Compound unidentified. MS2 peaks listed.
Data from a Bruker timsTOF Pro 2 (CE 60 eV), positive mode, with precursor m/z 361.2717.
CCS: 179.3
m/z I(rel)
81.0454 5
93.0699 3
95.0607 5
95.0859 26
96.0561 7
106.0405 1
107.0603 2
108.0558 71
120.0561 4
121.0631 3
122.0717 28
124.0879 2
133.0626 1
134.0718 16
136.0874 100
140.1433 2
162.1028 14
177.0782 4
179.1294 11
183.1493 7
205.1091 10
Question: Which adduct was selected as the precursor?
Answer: [M+H]+
Question: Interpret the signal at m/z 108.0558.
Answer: C5H6N3+
Question: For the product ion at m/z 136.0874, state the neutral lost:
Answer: C12H23N3O
Question: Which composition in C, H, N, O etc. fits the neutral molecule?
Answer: C19H32N6O
Question: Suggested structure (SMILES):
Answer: N1(c2cccnn2)CCCN(C(=O)NC2CCC(CN(C)C)CC2)CC1
Question: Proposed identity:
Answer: N-{4-[(dimethylamino)methyl]cyclohexyl}-4-(pyridazin-3-yl)-1,4-diazepane-1-carboxamide
